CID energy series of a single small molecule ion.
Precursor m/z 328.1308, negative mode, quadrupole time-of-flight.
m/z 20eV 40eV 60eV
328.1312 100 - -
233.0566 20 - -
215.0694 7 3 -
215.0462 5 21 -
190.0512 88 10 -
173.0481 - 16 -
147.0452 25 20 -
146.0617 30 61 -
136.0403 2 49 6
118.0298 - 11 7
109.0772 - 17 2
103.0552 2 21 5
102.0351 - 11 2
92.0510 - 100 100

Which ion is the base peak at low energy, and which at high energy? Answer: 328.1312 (C17H18N3O4-) and 92.0510 (C6H6N-), respectively.
ADDUCT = [M-H]-
FORMULA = C17H19N3O4
SMILES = O=C(CCc1nc(C2CCCC2)no1)Nc1ccc(C(=O)O)cc1
